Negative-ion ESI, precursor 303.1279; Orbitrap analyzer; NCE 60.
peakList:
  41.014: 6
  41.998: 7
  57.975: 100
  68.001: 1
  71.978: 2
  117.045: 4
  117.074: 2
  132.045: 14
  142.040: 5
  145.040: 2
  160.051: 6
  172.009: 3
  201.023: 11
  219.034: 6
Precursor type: [M]-. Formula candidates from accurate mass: C17H18FNO3 (+0.9 ppm), C11H24Cl2FN3O (-2.3 ppm), C9H22FN3O5S (+3.1 ppm); 17 CHNOPSFCl formulas within 5 ppm. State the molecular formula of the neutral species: C17H18FNO3. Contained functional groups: ester, benzene ring, aryl fluoride. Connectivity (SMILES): O=C(CC1CCCC1)OCc1cc(-c2ccc(F)cc2)on1.
